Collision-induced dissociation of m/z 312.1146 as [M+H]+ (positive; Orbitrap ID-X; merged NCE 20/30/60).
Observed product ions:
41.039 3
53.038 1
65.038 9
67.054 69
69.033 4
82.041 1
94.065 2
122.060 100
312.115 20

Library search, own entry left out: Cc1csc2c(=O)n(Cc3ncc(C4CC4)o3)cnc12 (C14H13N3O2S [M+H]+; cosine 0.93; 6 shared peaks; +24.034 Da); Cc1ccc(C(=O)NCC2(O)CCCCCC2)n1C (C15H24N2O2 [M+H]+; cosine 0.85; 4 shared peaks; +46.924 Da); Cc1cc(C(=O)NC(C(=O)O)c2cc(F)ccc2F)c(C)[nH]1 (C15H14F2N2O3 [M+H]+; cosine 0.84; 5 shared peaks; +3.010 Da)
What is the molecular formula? C17H14FN3O2
Molecular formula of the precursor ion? C17H15FN3O2+
2D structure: O=c1ccc(-c2ccccc2F)nn1Cc1ncc(C2CC2)o1
